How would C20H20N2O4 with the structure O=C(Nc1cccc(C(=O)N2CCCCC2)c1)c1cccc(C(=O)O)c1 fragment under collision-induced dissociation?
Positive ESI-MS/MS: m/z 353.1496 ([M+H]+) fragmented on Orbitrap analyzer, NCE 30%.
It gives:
moz <- c(117.069, 252.065, 268.061, 270.076, 335.139)
ab <- c(60, 1000, 91, 189, 128)
